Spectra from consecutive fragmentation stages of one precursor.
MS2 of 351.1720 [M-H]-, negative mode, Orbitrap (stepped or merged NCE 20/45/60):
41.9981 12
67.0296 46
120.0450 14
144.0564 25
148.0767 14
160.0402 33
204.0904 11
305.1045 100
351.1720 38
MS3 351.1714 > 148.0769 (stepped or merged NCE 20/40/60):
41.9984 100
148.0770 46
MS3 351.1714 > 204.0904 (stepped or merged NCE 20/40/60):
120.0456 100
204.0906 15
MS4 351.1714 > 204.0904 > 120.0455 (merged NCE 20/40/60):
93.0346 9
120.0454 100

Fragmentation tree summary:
C21H23N2O3- -(C12H13NO2)-> C9H10NO-
C21H23N2O3- -(C10H11O)-> C11H12N2O2- -(C4H6NO)-> C7H6NO-
Q: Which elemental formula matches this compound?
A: C21H24N2O3
Q: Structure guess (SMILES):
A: COc1ccc(N2CC(CNC(=O)CCc3ccccc3)CC2=O)cc1
